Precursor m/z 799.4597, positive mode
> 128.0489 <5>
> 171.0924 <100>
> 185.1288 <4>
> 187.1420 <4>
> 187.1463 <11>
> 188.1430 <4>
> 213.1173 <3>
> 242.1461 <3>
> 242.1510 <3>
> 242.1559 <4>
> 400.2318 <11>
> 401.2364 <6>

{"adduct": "[2M+H]+", "formula": "C21H29N5O3", "precursor_ion": "C42H59N10O6+", "smiles": "Cc1nn(-c2ccccc2)cc1CNC(=O)N1CCCC(O)(CC(=O)N(C)C)C1", "instrument": "Bruker timsTOF Pro 2", "collision_energy": "40 eV", "ccs": "279.7"}
